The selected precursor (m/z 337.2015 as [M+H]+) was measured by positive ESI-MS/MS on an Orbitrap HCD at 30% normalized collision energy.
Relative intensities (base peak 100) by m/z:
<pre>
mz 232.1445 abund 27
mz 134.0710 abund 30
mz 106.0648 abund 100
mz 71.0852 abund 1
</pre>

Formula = C20H24N4O
Precursor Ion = C20H25N4O+
Fragments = 232.1445 C13H18N3O+; 134.0710 C7H8N3+; 106.0648 C7H8N+
Rdbe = 11
Smiles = CCC(CC)C(=O)Nc1nc2ccccc2n1CCc1ccccn1
Name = 2-ethyl-N-{1-[2-(pyridin-2-yl)ethyl]-1H-1,3-benzodiazol-2-yl}butanamide
